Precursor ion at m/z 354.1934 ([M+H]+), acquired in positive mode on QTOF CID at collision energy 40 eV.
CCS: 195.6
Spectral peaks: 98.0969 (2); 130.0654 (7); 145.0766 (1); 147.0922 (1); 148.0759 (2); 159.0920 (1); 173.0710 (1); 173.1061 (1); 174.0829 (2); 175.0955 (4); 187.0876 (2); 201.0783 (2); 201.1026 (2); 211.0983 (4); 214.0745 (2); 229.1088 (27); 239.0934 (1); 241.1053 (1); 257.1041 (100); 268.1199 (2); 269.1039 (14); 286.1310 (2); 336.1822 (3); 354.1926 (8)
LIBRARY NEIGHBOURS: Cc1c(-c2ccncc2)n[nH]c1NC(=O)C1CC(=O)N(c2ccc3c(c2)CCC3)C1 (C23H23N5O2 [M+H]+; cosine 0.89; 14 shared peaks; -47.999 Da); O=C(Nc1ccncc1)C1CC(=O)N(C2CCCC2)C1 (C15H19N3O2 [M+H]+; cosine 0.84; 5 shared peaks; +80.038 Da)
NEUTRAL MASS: 353.1852
FORMULA: C19H23N5O2
FRAGMENTS: 269.1039 C14H13N4O2+; 257.1041 C13H13N4O2+; 229.1088 C12H13N4O+; 211.0983 C12H11N4+
SMILES: Cc1c(-c2ccncc2)n[nH]c1NC(=O)C1CC(=O)N(C2CCCC2)C1
